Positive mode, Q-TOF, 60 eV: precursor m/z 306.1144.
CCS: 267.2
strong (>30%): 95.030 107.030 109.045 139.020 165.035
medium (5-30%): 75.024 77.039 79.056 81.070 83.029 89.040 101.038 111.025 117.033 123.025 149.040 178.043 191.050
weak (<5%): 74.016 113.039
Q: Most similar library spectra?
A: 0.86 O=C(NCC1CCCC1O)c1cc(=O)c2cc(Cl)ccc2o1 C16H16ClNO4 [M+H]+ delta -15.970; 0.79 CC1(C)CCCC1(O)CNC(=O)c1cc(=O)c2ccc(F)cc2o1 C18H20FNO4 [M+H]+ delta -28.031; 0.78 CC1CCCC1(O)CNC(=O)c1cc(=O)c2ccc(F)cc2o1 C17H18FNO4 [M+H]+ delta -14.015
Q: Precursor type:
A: [M+H]+
Q: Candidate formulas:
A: C9H22ClFN3O3P (0.0 ppm), C16H16FNO4 (+2.6 ppm), C12H21ClN3O2P (+3.7 ppm), C6H18Cl2FN9 (+8.2 ppm), C13H20FNO4S (-8.5 ppm); 42 CHNOPSFCl formulas within 10 ppm
Q: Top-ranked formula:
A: C16H16FNO4
Q: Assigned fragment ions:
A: 165.035 C9H6FO2+, 149.040 C9H6FO+, 117.033 C8H5O+, 109.045 C7H6F+, 101.038 C8H5+
Q: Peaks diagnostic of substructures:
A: 109.045 = fluorobenzyl; 77.039 = phenyl
Q: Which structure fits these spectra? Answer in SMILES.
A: O=C(NCC1(O)CCCC1)c1cc(=O)c2ccc(F)cc2o1
